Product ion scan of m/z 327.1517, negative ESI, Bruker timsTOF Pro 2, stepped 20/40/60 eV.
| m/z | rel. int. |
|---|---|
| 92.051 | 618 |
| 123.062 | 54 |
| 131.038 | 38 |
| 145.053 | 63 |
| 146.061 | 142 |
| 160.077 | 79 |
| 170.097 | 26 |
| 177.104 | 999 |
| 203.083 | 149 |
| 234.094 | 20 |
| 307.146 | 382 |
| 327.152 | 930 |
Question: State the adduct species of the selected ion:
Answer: [M-H]-
Question: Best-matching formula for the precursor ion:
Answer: C19H20FN2O2-
Question: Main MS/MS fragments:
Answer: 307.146 C19H19N2O2-; 177.104 C10H13N2O-; 92.051 C6H6N-
Question: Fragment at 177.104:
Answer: C10H13N2O-
Question: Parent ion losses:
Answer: FH (hydrogen fluoride) to 307.146
Question: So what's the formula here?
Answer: C19H21FN2O2
Question: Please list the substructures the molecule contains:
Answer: amide; benzene ring; aryl fluoride
Question: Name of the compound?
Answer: 2-(2-fluorophenyl)-N-[1-methyl-1-(phenylcarbamoyl)ethyl]propanamide
Question: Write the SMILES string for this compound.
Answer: CC(C(=O)NC(C)(C)C(=O)Nc1ccccc1)c1ccccc1F
